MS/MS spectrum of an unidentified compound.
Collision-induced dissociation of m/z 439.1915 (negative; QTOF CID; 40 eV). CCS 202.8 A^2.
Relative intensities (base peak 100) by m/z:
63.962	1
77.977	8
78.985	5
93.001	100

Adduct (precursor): [M+HCOO]-. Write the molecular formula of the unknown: C20H30N2O4S. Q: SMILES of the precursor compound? CC1(C)CN(C(=O)NC(CS(C)(=O)=O)c2ccccc2)CC2(CCCC2)O1.
